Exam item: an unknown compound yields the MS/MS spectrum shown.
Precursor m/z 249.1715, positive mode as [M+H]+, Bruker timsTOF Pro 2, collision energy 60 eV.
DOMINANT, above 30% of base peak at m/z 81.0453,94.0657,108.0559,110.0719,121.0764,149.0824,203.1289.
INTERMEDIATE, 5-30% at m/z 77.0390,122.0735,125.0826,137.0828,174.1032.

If [M+H]+ is correct, the neutral compound is 249.1715 - 1.0073 = 248.1642 Da.
The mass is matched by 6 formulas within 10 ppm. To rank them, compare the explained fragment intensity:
C13H20N4O +2.1 ppm, 100%
C11H25N2O2P -4.6 ppm, 43%
C12H24O5 +7.5 ppm, 16%
Given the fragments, C13H20N4O is the most plausible formula (+2.1 ppm; RDBE 6).
Peak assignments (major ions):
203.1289 C11H15N4+, loss of C2H6O
149.0824 C7H9N4+, loss of C6H12O
125.0826 C5H9N4+, loss of C8H12O
110.0719 C5H8N3+, loss of C8H13NO
108.0559 C5H6N3+, loss of C8H15NO
94.0657 C6H8N+, loss of C7H13N3O
77.0390 C6H5+, loss of C7H16N4O
Structural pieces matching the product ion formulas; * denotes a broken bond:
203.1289 *C1C(*)C(C)(C)CN1c1nnc(C)c(C)n1
125.0826 *N(*)c1nnc(C)c(C)n1
110.0719 *c1nnc(C)c(C)n1
108.0559 *c1nnc(C)c(C)n1
The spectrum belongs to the C13H20N4O compound C1OCC2C1N(c1nnc(C)c(C)n1)CC2(C)C.
